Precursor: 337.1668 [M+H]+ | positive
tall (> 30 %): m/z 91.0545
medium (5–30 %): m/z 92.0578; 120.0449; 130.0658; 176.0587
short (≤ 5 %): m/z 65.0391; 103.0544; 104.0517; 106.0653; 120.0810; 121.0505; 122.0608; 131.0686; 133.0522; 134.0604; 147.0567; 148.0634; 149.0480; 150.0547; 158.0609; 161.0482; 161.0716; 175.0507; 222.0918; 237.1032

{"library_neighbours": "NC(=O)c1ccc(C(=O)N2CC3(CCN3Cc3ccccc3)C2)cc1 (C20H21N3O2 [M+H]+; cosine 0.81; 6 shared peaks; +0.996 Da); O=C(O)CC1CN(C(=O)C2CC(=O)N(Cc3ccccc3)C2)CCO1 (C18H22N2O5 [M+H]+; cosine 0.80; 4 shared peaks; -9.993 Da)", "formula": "C19H20N4O2", "precursor_ion": "C19H21N4O2+", "smiles": "CCCOc1ccccc1NC(=O)c1cn(Cc2ccccc2)nn1", "instrument": "Bruker timsTOF Pro 2", "collision_energy": "40 eV", "ccs": "183.7"}
